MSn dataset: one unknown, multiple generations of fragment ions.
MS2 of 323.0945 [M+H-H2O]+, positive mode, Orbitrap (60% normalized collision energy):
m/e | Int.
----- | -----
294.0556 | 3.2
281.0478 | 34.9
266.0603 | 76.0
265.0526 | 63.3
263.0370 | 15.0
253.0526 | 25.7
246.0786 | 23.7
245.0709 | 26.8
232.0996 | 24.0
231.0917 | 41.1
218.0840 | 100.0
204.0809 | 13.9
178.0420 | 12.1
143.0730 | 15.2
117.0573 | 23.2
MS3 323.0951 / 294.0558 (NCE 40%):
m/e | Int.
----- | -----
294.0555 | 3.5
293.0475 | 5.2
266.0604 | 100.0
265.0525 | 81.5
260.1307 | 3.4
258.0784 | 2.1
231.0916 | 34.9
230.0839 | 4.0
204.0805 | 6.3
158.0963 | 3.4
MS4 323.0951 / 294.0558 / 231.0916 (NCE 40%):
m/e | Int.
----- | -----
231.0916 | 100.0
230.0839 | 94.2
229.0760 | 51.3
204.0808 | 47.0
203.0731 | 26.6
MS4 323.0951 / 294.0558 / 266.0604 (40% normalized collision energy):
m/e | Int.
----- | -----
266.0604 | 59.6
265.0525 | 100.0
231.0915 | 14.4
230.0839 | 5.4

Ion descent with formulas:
C19H16ClN2O+, minus C2H5 gives C17H11ClN2O+, minus CClO gives C16H11N2+
C19H16ClN2O+, minus C2H5 gives C17H11ClN2O+, minus CO gives C16H11ClN2+
1. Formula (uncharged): C19H17ClN2O2
2. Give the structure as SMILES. CCCN1C(=O)C(O)(c2c[nH]c3ccccc23)c2cc(Cl)ccc21
